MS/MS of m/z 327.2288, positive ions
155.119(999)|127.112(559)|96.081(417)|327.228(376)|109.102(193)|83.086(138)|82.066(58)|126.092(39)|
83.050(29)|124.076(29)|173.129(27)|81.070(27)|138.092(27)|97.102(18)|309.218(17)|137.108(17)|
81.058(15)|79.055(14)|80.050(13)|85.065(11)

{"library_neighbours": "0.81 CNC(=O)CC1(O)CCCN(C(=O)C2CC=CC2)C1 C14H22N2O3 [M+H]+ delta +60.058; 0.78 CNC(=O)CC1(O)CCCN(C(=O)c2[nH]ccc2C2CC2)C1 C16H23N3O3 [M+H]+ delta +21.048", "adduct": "[M+H]+", "formula": "C17H30N2O4", "fragments": "155.119 C8H15N2O+, 127.112 C8H15O+, 109.102 C8H13+, 96.081 C6H10N+, 83.086 C6H11+", "rdbe": "4", "smiles": "CNC(=O)CC1(O)CCCN(C(=O)C(C)(C)C2CCOCC2)C1", "name": "2-{3-hydroxy-1-[2-methyl-2-(oxan-4-yl)propanoyl]piperidin-3-yl}-N-methylacetamide", "instrument": "Bruker timsTOF Pro 2", "collision_energy": "20/40/60 eV combined", "ccs": "178.2"}
